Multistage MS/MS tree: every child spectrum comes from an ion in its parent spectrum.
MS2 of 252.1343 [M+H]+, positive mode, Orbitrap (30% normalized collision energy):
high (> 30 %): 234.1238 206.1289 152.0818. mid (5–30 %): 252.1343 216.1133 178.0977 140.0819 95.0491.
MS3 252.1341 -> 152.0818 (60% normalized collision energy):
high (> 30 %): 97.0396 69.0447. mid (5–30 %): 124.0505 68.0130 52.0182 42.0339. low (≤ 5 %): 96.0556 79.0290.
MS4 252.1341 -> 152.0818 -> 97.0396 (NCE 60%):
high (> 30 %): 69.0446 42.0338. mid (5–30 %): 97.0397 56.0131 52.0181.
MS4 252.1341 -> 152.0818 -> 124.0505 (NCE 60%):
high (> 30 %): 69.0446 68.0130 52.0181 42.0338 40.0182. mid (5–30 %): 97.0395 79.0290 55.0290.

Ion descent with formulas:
C12H18N3O3+ -(C5H8O2)-> C7H10N3O+ -(C3H5N)-> C4H5N2O+
C12H18N3O3+ -(C5H8O2)-> C7H10N3O+ -(C2H4)-> C5H6N3O+
formula: C12H17N3O3
smiles: CCn1ccnc(N2CCC(C(=O)O)CC2)c1=O
